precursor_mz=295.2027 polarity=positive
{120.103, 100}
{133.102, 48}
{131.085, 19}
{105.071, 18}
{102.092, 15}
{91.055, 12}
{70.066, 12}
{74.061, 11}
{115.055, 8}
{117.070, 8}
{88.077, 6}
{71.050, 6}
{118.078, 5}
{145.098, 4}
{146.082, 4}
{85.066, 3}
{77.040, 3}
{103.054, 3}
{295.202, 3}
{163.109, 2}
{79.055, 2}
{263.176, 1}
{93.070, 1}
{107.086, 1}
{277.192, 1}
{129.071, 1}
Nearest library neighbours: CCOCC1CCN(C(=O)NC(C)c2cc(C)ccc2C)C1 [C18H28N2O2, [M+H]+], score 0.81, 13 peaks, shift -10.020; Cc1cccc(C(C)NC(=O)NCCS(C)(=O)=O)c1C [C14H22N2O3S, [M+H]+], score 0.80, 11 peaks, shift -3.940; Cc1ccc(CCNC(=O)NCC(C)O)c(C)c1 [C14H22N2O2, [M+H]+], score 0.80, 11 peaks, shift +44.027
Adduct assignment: [M+H]+
So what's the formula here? C16H26N2O3
Assigned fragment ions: 133.102 C10H13+, 131.085 C10H11+, 120.103 C5H14NO2+, 105.071 C8H9+, 102.092 C5H12NO+, 91.055 C7H7+, 74.061 C3H8NO+, 70.066 C4H8N+
Functional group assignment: alcohol, methoxy, urea, benzene ring
Structure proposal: COCCC(CO)NC(=O)NC(C)c1c(C)cccc1C
Instrument: Bruker timsTOF Pro 2
Which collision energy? 20/40/60 eV combined
CCS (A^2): 166.0
